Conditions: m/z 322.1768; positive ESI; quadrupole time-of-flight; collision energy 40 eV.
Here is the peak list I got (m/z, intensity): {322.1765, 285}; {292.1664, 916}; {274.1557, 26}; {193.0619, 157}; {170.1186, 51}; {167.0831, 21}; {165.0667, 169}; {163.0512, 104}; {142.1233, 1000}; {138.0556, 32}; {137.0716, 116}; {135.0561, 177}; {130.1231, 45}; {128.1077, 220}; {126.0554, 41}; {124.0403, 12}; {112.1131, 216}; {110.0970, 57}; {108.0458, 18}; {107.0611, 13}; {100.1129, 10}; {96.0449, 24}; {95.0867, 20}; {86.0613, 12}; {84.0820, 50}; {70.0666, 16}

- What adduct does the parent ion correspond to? [M+H]+
- Which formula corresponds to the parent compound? C16H23N3O4
- Assigned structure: CC1CN(C(=O)Cn2cnc3c(c2=O)COCC3)CC(C)(C)O1
